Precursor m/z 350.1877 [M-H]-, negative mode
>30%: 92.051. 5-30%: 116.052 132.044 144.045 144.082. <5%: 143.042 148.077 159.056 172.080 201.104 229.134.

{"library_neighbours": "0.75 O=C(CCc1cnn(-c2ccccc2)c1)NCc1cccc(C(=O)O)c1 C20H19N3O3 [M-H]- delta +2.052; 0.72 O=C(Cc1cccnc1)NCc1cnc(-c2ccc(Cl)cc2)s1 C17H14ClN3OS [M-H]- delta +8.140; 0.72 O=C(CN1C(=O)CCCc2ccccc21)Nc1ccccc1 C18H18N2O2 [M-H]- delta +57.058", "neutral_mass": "351.1947", "candidate_formulas": "C21H25N3O2 (+0.9 ppm), C11H23F2N9O2 (+2.0 ppm), C15H27F2N3O4 (-5.7 ppm), C15H30ClN3O4 (+7.1 ppm), C9H22F5N9 (+9.0 ppm); 31 CHNOPSFCl formulas within 10 ppm", "formula": "C21H25N3O2", "fragments": "144.082 C10H10N-; 144.045 C9H6NO-; 132.044 C8H6NO-; 116.052 C8H6N-; 92.051 C6H6N-", "smiles": "CC(C)NC(=O)c1cccc2c1CCCN2CC(=O)Nc1ccccc1", "instrument": "Bruker timsTOF Pro 2", "collision_energy": "60 eV", "ccs": "195.4"}
